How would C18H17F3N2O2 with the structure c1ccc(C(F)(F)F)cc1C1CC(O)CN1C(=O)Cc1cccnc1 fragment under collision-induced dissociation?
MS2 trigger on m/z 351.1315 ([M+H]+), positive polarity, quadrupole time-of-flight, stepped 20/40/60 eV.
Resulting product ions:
BEGIN PEAKS
80.050  2%
92.050  16%
93.058  17%
120.045  34%
129.070  3%
147.061  2%
153.052  5%
167.067  3%
193.070  3%
194.078  7%
195.062  3%
210.073  12%
212.089  17%
303.131  5%
331.126  26%
351.132  100%
END PEAKS
CCS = 175.5
